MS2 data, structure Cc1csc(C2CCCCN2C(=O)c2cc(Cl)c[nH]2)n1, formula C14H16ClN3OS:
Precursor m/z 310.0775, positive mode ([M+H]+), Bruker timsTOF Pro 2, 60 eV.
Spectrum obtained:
weak: 73.0113 113.0297 [C5H7NS+] 114.0373 [C5H8NS+] 126.0375 [C6H8NS+] 132.0811 164.0538 [C9H10NS+]
medium: 99.9954 [C4H3ClN+] 112.0221 [C5H6NS+] 127.9903 [C5H3ClNO+] 137.0300 [C7H7NS+] 138.0374 [C7H8NS+] 150.0383 [C8H8NS+] 151.0452 [C8H9NS+] 166.0691 [C9H12NS+]
strong: 84.0811 [C5H10N+] 100.0220 [C4H6NS+]
CCS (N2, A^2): 169.6
